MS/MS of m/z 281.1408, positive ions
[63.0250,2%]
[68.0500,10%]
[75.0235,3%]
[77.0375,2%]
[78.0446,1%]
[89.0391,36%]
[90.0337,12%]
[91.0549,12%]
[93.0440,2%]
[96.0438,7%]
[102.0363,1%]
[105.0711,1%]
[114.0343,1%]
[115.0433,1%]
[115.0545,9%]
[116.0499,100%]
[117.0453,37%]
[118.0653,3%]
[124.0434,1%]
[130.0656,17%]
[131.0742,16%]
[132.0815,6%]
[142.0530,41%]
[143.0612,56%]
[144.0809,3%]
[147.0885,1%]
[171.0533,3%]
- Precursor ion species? [M+H]+
- Anyone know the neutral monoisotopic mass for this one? 280.1324
- Based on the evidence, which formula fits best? C16H16N4O
- Fragmentation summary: 143.0612 C9H7N2+, 142.0530 C9H6N2+, 116.0499 C8H6N+
- Structure, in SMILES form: O=C(NCCn1cccc1)c1cccc(-n2cccn2)c1
- MS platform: Bruker timsTOF Pro 2
- Which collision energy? 60 eV
- CCS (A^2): 163.7
